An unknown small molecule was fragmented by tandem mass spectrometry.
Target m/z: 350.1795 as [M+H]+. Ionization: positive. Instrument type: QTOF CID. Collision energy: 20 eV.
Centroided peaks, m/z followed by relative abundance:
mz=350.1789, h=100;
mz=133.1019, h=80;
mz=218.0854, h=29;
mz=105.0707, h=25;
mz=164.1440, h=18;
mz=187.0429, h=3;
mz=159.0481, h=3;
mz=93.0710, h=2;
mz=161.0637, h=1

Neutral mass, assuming [M+H]+: 350.1795 - 1.0073 = 349.1722 Da.
Mass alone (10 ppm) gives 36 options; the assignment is C19H27NO3S, error +3.0 ppm, RDBE 7.
Here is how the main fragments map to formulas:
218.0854 C9H16NO3S+, loss of C10H12
187.0429 C8H11O3S+, loss of C11H17N
164.1440 C11H18N+, loss of C8H10O3S
133.1019 C10H13+, loss of C9H15NO3S
105.0707 C8H9+, loss of C11H19NO3S
Substructures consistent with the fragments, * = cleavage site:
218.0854 *N(C)C(=O)C1CC12CCS(=O)(=O)CC2
187.0429 *C(=O)C1CC12CCS(=O)(=O)CC2
164.1440 *N(C)C(C)Cc1ccc(C)cc1
133.1019 *C(C)Cc1ccc(C)cc1
Assigned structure Cc1ccc(CC(C)N(C)C(=O)C2CC23CCS(=O)(=O)CC3)cc1; molecular formula C19H27NO3S.
